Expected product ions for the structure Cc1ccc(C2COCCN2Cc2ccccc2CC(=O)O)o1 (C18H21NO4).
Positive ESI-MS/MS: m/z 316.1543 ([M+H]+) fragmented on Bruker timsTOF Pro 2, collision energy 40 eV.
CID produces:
above 30% of base peak: m/z 93.070 / 121.065 / 149.060
5-30%: m/z 77.039 / 91.055 / 103.055 / 106.066 / 109.065 / 124.052 / 130.066 / 131.050 / 131.073 / 174.092 / 192.103 / 243.009
